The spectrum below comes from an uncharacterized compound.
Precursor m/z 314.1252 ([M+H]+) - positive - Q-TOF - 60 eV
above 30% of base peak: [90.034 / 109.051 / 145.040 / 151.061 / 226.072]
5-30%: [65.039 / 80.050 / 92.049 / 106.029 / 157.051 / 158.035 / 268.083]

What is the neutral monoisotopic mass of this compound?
313.1175
Which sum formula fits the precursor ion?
C15H16N5O3+
Determine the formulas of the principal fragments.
226.072 C11H8N5O+, 151.061 C6H7N4O+, 109.051 C4H5N4+, 106.029 C6H4NO+, 90.034 C6H4N+
m/z 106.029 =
C6H4NO+
What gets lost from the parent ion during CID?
C4H8O2 (C4H8O2) to 226.072
Candidate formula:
C15H15N5O3
DBE:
11
Substructures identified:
carbamate; benzene ring; pyrimidine
Which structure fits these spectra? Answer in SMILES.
CCOC(=O)Nc1ccc(Oc2cc(C)nc3ncnn23)cc1
